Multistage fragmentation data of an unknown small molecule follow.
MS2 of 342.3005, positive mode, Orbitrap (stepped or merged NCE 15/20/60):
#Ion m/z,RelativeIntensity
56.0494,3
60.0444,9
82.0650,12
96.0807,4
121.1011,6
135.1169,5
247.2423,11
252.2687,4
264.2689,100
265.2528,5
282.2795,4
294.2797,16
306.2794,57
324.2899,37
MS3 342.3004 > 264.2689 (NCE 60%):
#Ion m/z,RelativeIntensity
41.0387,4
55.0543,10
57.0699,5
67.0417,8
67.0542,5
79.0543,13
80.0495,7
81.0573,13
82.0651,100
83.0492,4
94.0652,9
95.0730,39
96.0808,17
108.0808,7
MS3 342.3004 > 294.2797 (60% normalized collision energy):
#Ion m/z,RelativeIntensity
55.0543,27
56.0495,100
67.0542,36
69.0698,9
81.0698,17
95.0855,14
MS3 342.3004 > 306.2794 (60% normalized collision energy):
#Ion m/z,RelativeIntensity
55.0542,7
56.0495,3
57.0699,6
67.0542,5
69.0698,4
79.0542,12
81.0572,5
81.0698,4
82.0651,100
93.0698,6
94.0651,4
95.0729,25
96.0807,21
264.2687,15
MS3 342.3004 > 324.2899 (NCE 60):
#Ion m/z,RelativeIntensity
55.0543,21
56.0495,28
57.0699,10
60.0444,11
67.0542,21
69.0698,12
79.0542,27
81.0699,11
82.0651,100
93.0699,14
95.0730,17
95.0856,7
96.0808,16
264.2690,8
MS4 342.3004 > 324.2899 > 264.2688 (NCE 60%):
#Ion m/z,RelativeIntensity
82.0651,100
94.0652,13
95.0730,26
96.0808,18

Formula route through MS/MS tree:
C20H40NO3+ -(C2H6O3)-> C18H34N+
C20H40NO3+ -(CH4O2)-> C19H36NO+
C20H40NO3+ -(H4O2)-> C20H36NO+
C20H40NO3+ -(H2O)-> C20H38NO2+ -(C2H4O2)-> C18H34N+
Adduct	[M+H]+
Formula	C20H39NO3
Class	Sphingolipids / Ceramides
Smiles	CCCCCCCCCCCCCC=CC(O)C(CO)NC(C)=O
Name	N-acetylsphingosine
